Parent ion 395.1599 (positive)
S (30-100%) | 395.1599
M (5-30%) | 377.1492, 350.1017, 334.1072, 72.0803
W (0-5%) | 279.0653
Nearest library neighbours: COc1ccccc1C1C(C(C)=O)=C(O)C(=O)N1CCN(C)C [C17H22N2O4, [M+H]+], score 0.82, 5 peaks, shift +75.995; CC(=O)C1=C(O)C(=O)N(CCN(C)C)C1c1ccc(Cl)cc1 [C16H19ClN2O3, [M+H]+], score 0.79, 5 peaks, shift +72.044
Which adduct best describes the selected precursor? [M+H]+
Formula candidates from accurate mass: C14H23F5N2O5 (-0.2 ppm), C22H22N2O5 (-0.6 ppm), C17H31ClN2O2S2 (+2.7 ppm), C13H21F3N8OS (+3.8 ppm), C25H21F3O (-4.6 ppm); 66 CHNOPSFCl formulas within 5 ppm
Neutral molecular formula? C22H22N2O5
Fragment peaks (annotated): 377.1492 C22H21N2O4+; 350.1017 C20H16NO5+; 334.1072 C20H16NO4+; 279.0653 C17H11O4+; 72.0803 C4H10N+
Detected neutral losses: H2O (water) to 377.1492, C2H7N (dimethylamine or ethylamine) to 350.1017
Candidate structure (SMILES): C1(c2ccc3c(c2)OCO3)C(=C(O)c2ccccc2)C(=O)C(=O)N1CCN(C)C
MS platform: Orbitrap ID-X
Which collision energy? NCE 20
